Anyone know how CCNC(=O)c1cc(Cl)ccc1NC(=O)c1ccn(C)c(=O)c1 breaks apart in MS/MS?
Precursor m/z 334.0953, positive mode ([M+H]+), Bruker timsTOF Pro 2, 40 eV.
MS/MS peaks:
m/z	I [%]	annotation
80.050	27	C5H6N+
108.045	18	C6H6NO+
136.040	18	C7H6NO2+
179.985	15	C8H3ClNO2+
192.022	16
220.017	39
231.032	12	C12H8ClN2O+
233.048	10	C12H10ClN2O+
261.043	20	C13H10ClN2O2+
289.038	100	C14H10ClN2O3+
Collision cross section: 183.0
